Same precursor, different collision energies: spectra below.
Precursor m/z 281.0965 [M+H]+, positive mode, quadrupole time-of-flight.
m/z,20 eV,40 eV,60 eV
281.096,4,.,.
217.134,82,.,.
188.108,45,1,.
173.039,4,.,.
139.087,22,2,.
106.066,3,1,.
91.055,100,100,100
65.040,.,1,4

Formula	C13H16N2O3S
Smiles	CC(C)c1cc(NS(=O)(=O)Cc2ccccc2)no1
Name	1-phenyl-N-[5-(propan-2-yl)-1,2-oxazol-3-yl]methanesulfonamide
